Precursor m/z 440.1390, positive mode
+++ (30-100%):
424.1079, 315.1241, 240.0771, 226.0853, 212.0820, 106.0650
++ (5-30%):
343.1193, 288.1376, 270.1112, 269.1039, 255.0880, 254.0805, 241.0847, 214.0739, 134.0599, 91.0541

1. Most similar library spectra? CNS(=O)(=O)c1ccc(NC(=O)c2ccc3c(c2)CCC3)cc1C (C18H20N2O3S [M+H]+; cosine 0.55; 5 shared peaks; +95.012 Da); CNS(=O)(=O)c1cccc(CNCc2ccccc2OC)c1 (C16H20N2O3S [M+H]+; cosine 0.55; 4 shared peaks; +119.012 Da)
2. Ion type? [M+H]+
3. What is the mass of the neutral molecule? 439.1314
4. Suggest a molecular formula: C21H21N5O4S
5. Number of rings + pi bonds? 14
6. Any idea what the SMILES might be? COc1ccc(-c2cnc3ccc(NCc4ccc(S(N)(=O)=O)cc4)nn23)cc1OC
7. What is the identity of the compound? IRAK inhibitor 3
8. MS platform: Orbitrap ID-X
9. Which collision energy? NCE 60
